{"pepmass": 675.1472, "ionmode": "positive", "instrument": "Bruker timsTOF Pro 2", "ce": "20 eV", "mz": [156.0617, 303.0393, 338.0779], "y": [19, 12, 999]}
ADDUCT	[2M+H]+
FORMULA	C15H13F2N3O2S
SMILES	CN(CC1=Nc2ccccc2S(=O)(=O)N1)c1ccc(F)c(F)c1
NAME	3-{[(3,4-difluorophenyl)(methyl)amino]methyl}-2H-1lambda6,2,4-benzothiadiazine-1,1-dione
